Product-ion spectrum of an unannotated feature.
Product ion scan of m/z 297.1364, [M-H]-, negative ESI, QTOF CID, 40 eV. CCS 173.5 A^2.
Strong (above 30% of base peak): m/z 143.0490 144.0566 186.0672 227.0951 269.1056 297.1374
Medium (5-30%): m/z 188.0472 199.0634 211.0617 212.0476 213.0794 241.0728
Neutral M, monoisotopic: 298.1430
Which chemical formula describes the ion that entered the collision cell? C16H17N4O2-
Assigned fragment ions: 269.1056 C14H13N4O2-, 241.0728 C12H9N4O2-, 227.0951 C12H11N4O-, 211.0617 C11H7N4O-, 199.0634 C10H7N4O-, 186.0672 C10H8N3O-, 144.0566 C8H6N3-, 143.0490 C10H7O-
m/z 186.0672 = C10H8N3O-
Which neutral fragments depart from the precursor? C2H4 (ethylene) to 269.1056
State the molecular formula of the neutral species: C16H18N4O2
Calc. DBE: 10
Substructures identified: amide, benzene ring, morpholine
Top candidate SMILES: O=C(c1cccc(-c2ncn[nH]2)c1)N1CCOC2(CCC2)C1
Annotated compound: 8-[3-(1H-1,2,4-triazol-5-yl)benzoyl]-5-oxa-8-azaspiro[3.5]nonane
